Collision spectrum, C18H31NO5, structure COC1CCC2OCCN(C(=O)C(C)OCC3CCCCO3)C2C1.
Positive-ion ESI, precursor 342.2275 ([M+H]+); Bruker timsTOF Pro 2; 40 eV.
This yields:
81.0707:100 99.0810:95 198.1495:45 172.1340:39 140.1076:30 79.0551:29 138.0920:19 170.1183:14 111.0808:10 166.1231:9 143.1071:8 116.0713:7 98.0606:6 212.1285:6 214.1443:5 77.0395:5
